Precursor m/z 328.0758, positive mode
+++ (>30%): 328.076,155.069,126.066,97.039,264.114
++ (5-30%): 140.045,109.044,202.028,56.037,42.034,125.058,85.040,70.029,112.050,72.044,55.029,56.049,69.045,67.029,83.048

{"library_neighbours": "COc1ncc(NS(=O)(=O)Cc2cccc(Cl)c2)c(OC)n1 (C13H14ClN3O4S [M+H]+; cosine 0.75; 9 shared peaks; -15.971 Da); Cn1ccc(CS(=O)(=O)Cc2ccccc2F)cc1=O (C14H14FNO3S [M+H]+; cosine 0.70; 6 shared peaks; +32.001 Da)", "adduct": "[M+H]+", "formula": "C13H14FN3O4S", "precursor_ion": "C13H15FN3O4S+", "smiles": "COc1ncc(NS(=O)(=O)Cc2ccccc2F)c(OC)n1", "instrument": "Orbitrap ID-X, MSn scans merged into one pseudo-MS2", "collision_energy": "NCE 20/30/40/60 merged"}
